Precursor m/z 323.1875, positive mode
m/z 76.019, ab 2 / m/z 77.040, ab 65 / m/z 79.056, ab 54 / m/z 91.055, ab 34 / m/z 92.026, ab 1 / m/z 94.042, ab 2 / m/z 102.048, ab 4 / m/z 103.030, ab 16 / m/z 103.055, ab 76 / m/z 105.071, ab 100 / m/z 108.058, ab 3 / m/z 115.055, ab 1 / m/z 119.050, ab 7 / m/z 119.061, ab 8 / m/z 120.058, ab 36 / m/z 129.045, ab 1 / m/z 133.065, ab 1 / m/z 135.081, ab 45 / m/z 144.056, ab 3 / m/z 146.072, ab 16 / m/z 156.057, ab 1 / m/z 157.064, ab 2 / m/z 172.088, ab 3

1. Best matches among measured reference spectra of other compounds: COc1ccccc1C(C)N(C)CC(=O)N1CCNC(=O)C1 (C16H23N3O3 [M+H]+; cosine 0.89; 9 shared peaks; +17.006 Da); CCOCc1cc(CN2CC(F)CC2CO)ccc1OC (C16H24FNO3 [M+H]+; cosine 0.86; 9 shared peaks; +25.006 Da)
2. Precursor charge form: [M+H]+
3. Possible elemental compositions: C19H22N4O (+2.7 ppm), C16H32ClO2P (-8.1 ppm), C13H27ClN4O3 (+9.5 ppm); 24 CHNOPSFCl formulas within 10 ppm
4. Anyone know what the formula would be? C19H22N4O
5. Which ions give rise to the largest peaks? 105.071 C8H9+, 103.055 C8H7+, 77.040 C6H5+
6. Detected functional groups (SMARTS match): methoxy, tertiary amine, nitrile, benzene ring, pyridine, piperazine
7. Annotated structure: COc1ccc(CCN2CCN(c3cc(C#N)ccn3)CC2)cc1
8. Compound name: 2-{4-[2-(4-methoxyphenyl)ethyl]piperazin-1-yl}pyridine-4-carbonitrile
9. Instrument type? Bruker timsTOF Pro 2
10. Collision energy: 60 eV
11. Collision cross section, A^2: 184.1
